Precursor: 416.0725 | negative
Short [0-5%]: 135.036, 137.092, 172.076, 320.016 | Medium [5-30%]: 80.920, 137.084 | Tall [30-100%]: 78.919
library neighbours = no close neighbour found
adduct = [M-H]-
neutral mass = 417.0800
formula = C18H20BrN5O2
smiles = O=C(Nc1nnc2n1CCCC2)C1CCCN1C(=O)c1ccc(Br)cc1
instrument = Bruker timsTOF Pro 2
collision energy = 60 eV
ccs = 194.2
